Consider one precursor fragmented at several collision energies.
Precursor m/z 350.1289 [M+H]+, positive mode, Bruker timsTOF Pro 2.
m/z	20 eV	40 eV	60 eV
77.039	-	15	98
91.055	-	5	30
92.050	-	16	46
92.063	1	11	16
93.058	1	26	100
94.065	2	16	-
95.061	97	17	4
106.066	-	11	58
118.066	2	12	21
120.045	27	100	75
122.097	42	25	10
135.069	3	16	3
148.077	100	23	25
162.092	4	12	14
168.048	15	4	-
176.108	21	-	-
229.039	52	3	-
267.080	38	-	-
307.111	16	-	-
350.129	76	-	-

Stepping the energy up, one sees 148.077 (C9H10NO+) lose its lead to 93.058 (C6H7N+).
{"formula": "C15H19N5O3S", "smiles": "O=S(=O)(CC(=O)N(CC)c1ccccc1)Cc1nnnn1C1CC1", "name": "2-[(1-cyclopropyl-1H-1,2,3,4-tetrazol-5-yl)methanesulfonyl]-N-ethyl-N-phenylacetamide"}
